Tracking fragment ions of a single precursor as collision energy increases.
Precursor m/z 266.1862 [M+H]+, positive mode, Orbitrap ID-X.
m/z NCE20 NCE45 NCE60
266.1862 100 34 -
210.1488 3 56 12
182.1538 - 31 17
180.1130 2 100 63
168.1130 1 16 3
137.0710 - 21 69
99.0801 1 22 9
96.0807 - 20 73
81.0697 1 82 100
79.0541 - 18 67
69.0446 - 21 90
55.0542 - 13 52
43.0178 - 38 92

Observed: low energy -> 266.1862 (C14H24N3O2+) base peak; high energy -> 81.0697 (C6H9+) base peak.
- Formula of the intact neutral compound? C14H23N3O2
- Proposed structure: C(C1CCCCO1)N1CCC(c2nc(C)no2)CC1
- Chemical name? 4-(3-methyl-1,2,4-oxadiazol-5-yl)-1-[(oxan-2-yl)methyl]piperidine
